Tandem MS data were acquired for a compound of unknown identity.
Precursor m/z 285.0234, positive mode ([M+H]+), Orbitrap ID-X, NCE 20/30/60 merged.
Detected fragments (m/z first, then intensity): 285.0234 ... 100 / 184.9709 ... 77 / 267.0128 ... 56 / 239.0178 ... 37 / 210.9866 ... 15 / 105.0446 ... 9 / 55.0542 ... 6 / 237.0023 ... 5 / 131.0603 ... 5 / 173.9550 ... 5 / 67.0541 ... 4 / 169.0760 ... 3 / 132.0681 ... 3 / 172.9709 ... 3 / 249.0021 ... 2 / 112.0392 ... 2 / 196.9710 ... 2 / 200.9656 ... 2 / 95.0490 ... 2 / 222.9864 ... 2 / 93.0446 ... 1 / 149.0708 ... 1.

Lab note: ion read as [M+H]+, so M = 285.0234 - 1.0073 = 284.0161 Da.
Allowing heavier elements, C11H13BrN2O2 fits at +0.3 ppm (RDBE 6).
Fragments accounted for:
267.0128 C11H12BrN2O+, loss of water (H2O)
239.0178 C10H12BrN2+, loss of formic acid (or H2O + CO) (CH2O2)
210.9866 C8H8BrN2+, loss of C3H6O2 (methyl acetate or propionic acid)
184.9709 C6H6BrN2+, loss of C5H8O2
105.0446 C6H5N2+, loss of C5H9BrO2
It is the C11H13BrN2O2 compound drawn as O=C(O)C1CCN(c2cccc(Br)n2)CC1.
